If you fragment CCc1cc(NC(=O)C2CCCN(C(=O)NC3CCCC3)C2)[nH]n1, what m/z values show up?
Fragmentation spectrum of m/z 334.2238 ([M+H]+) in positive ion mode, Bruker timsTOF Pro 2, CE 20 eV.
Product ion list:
112.0762 6
112.0874 8
124.0873 4
138.0665 3
155.0819 7
223.1554 100
249.1348 21
334.2241 22
